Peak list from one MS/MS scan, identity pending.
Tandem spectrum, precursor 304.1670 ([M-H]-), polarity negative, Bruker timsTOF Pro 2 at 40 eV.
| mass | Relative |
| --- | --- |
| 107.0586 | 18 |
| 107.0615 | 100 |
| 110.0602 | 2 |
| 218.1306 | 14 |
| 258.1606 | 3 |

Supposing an [M-H]- ion, M works out to 304.1670 + 1.0073 = 305.1743 Da.
At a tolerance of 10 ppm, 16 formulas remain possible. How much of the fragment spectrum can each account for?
C16H23N3O3 +1.1 ppm, 100%
C13H24FN3O4 -2.6 ppm, 100%
C14H28NO4P -4.3 ppm, 100%
C10H24N7O2P +4.5 ppm, 100%
Tie-break: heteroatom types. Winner C16H23N3O3 (+1.1 ppm, RDBE 7); runner-up C13H24FN3O4 needs more element kinds.
Explaining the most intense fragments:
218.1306 C12H16N3O-, loss of C4H6O2
107.0615 C6H7N2-, loss of C10H15NO3
Candidate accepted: CCC(C(=O)O)N1CCC(C(=O)Nc2ccc(C)cn2)CC1, C16H23N3O3.
